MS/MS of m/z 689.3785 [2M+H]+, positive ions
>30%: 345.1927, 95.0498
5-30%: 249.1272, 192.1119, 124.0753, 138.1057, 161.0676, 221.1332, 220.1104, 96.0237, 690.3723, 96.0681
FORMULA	C18H24N4O3
FRAGMENTS	345.1927 C18H25N4O3+; 192.1119 C10H14N3O+; 95.0498 C6H7O+
GROUPS	amide, lactam, furan, pyrazole
SMILES	Cc1ccoc1CN(C)C(=O)C1CC(=O)N(C)C1c1cnn(C)c1C
INSTRUMENT	Bruker timsTOF Pro 2
COLLISION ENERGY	20/40/60 eV combined
CCS	270.6
